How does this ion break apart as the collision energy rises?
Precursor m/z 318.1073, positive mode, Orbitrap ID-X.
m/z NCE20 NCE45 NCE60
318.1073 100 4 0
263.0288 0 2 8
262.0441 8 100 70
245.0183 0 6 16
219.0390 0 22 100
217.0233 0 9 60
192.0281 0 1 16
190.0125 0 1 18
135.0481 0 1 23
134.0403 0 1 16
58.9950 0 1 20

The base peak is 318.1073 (C16H17FN3OS+) when the collision energy is low and 219.0390 (C11H8FN2S+) when it is high.
Which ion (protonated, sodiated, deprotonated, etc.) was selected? [M+H]+. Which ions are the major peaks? 262.0441 C12H9FN3OS+; 245.0183 C12H6FN2OS+; 219.0390 C11H8FN2S+; 217.0233 C11H6FN2S+. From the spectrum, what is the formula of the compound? C16H16FN3OS. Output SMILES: CC(C)(C)NC(=O)c1csc2nc(-c3ccc(F)cc3)cn12.
